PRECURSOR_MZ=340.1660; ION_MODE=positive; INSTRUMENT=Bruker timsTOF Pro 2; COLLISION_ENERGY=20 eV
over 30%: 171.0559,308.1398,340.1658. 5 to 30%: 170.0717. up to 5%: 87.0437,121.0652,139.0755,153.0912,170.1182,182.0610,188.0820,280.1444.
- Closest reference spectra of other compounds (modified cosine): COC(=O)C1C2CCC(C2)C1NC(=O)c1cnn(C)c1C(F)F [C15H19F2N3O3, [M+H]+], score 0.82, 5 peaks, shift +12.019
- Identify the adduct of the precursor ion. [M+H]+
- Formulas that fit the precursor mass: C19H21N3O3 (+1.3 ppm), C14H30ClN3S2 (+5.2 ppm), C12H26N3O6P (+8.3 ppm); 45 CHNOPSFCl formulas within 10 ppm
- Anyone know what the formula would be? C19H21N3O3
- Rings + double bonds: 11
- Which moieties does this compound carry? ester, amide, methoxy, benzene ring, pyrazole
- Can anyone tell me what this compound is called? rac-methyl (1R,2R,4R,5R)-5-(5-phenyl-1H-pyrazole-3-amido)bicyclo[2.2.1]heptane-2-carboxylate
- Elucidated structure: c1ccccc1-c1cc(C(=O)NC2CC3CC2CC3C(=O)OC)n[nH]1
